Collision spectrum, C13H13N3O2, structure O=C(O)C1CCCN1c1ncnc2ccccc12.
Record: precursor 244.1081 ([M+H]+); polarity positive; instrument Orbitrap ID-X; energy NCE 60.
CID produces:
S [over 30%]: [131.0600 [C8H7N2+] 158.0709 [C9H8N3+] 170.0711 [C10H8N3+]]
M [5 to 30%]: [55.0540 [C4H7+] 70.0648 [C4H8N+] 104.0492 129.0444 [C8H5N2+] 130.0523 [C8H6N2+] 144.0679 145.0757 146.0710 [C8H8N3+] 147.0550 157.0632 [C9H7N3+] 169.0759 [C11H9N2+] 171.0789 [C10H9N3+] 200.1181 [C12H14N3+]]
